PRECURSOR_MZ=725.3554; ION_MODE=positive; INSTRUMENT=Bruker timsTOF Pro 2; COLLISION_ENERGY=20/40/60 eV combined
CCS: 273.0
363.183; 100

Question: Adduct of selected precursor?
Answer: [2M+H]+
Question: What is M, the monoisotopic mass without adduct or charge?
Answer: 362.1743
Question: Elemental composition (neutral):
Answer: C21H22N4O2
Question: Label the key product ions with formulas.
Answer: 363.183 C21H23N4O2+
